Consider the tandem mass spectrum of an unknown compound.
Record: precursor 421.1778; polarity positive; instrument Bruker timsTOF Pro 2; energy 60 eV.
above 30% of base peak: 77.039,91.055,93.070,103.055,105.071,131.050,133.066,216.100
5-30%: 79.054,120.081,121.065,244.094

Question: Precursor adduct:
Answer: [M+H]+
Question: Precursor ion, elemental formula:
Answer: C19H28F3N2O3S+
Question: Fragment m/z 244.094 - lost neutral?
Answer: C7H15NO2S
Question: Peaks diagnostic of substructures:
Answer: 77.039 = phenyl
Question: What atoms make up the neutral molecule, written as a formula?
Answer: C19H27F3N2O3S
Question: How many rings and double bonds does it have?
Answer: 6
Question: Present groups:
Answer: amide, sulfonamide, benzene ring, trifluoromethyl
Question: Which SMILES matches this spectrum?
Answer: CNS(=O)(=O)c1cc(C(=O)N(CCC(F)(F)F)C2CCCCC2)cc(C)c1C
Question: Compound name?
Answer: N-cyclohexyl-3,4-dimethyl-5-(methylsulfamoyl)-N-(3,3,3-trifluoropropyl)benzamide
